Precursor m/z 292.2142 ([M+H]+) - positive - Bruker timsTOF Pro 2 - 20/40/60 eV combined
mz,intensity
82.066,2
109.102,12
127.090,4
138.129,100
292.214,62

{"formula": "C15H25N5O", "smiles": "CCn1nncc1CNC(=O)C1NCCC2CCCCC21"}
